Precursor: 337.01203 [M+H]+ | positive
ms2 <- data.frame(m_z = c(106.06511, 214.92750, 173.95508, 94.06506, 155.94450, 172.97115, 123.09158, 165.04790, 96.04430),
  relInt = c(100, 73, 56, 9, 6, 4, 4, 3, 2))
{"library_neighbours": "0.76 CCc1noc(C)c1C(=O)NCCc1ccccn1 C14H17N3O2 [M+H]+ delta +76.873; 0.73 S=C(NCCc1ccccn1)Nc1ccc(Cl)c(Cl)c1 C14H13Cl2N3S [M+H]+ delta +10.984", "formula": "C13H13BrN4S", "rdbe": "9", "groups": "thiol, pyridine, aryl bromide", "smiles": "SC(=NCCc1ccccn1)Nc1ccc(Br)cn1", "instrument": "Orbitrap ID-X", "collision_energy": "60% (normalized)"}
